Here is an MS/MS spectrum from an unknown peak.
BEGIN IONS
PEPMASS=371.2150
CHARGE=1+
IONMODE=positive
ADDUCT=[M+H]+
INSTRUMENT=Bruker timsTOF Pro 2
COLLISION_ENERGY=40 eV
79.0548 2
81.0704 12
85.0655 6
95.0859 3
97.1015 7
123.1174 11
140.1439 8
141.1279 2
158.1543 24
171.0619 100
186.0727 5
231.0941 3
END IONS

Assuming [M+H]+, what neutral mass results? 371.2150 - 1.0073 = 370.2077 Da.
51 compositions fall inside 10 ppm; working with C19H28F2N2O3 (+2.5 ppm; RDBE 6).
So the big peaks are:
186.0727 C9H10F2NO+, loss of C10H19NO2
171.0619 C9H9F2O+, loss of C10H20N2O2
158.1543 C9H20NO+, loss of C10H9F2NO2
140.1439 C9H18N+, loss of C10H11F2NO3
123.1174 C9H15+, loss of C10H14F2N2O3
97.1015 C7H13+, loss of C12H16F2N2O3
95.0859 C7H11+, loss of C12H18F2N2O3
85.0655 C5H9O+, loss of C14H20F2N2O2
81.0704 C6H9+, loss of C13H20F2N2O3
Fragment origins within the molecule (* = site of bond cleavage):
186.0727 *NCc1cccc(OCC(F)F)c1
171.0619 *Cc1cccc(OCC(F)F)c1
158.1543 *NCC1CCOC1C(C)(C)C
The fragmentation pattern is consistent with c1c(CNC(=O)NCC2CCOC2C(C)(C)C)cccc1OCC(F)F, formula C19H28F2N2O3.
